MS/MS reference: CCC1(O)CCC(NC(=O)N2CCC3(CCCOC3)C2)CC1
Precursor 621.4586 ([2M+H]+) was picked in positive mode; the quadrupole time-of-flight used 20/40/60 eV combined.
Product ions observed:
142.1225, 2% "C8H16NO+"; 168.1028, 10% "C9H14NO2+"; 185.1282, 7% "C9H17N2O2+"; 293.2227, 100% "C17H29N2O2+"; 311.2326, 54% "C17H31N2O3+"
